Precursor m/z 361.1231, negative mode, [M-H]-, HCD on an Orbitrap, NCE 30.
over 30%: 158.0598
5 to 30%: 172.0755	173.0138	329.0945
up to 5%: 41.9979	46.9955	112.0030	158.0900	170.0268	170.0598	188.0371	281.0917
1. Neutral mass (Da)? 362.1300
2. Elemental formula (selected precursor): C18H21N2O4S-
3. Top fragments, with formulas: 46.9955 CH3S-
4. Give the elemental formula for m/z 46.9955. CH3S-
5. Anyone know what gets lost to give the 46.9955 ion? C17H18N2O4
6. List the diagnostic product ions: 41.9979 = cyanate
7. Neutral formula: C18H22N2O4S
8. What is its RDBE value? 9
9. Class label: Amino acids, peptides, and analogues
10. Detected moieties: ester; amide; ketone; methoxy; thioether; benzene ring; indole
11. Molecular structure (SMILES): COC(=O)C(CCSC)NC(=O)Cn1cc(C(C)=O)c2ccccc21
